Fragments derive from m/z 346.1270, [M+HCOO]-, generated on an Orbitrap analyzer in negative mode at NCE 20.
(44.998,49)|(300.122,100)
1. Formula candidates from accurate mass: C15H18F3NO2 (-0.6 ppm), C9H20FN3O7 (+0.9 ppm), C10H19ClF3N5 (+2.3 ppm); 18 CHNOPSFCl formulas within 5 ppm
2. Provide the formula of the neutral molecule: C15H18F3NO2
3. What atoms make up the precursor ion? C16H19F3NO4-
4. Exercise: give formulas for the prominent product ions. 300.122 C15H17F3NO2-
5. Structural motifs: amide, benzene ring, trifluoromethyl
6. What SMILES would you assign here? CC1(CNC(=O)c2cccc(C(F)(F)F)c2)CCOCC1
